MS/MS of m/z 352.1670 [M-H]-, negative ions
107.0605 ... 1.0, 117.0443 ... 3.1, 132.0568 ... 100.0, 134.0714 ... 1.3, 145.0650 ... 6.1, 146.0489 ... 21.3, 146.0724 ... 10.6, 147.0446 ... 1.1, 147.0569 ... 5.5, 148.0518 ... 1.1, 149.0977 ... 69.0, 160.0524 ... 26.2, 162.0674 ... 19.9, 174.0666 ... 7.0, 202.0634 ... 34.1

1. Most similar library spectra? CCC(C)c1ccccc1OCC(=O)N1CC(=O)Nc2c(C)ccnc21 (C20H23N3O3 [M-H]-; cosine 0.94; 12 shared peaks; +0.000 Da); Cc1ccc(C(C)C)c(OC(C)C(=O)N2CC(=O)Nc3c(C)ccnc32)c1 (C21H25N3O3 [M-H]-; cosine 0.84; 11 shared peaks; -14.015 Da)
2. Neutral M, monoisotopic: 353.1739
3. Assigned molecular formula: C20H23N3O3
4. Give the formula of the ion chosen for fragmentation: C20H22N3O3-
5. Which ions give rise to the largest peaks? 202.0634 C10H8N3O2-; 174.0666 C9H8N3O-; 162.0674 C8H8N3O-; 160.0524 C8H6N3O-; 149.0977 C10H13O-; 146.0724 C8H8N3-; 146.0489 C8H6N2O-; 132.0568 C7H6N3-
6. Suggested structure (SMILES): c1ccc(C(C)(C)C)c(OCC(=O)N2CC(=O)Nc3c(C)ccnc32)c1
7. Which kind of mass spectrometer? Bruker timsTOF Pro 2
8. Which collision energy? 60 eV
9. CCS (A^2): 193.1
